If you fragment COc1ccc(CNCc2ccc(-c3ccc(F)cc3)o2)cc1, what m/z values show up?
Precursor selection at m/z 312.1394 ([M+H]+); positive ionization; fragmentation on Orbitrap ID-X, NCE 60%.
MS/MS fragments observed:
113.0396 3
121.0647 7 C8H9O+
123.0239 19
127.0541 4 C10H7+
145.0646 17 C10H9O+
146.0524 34 C10H7F+
147.0603 19 C10H8F+
175.0553 100 C11H8FO+
